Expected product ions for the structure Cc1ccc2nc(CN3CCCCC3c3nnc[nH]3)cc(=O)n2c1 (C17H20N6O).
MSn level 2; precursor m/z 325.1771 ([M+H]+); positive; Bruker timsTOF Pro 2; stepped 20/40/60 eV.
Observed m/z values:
large, >30%: 256.145 [C15H18N3O+]. medium, 5-30%: 145.077 [C9H9N2+],146.084 [C9H10N2+],173.072 [C10H9N2O+],228.150 [C14H18N3+],325.178 [C17H21N6O+]. small, <5%: 92.050,119.061 [C7H7N2+],120.081,238.134 [C15H16N3+].
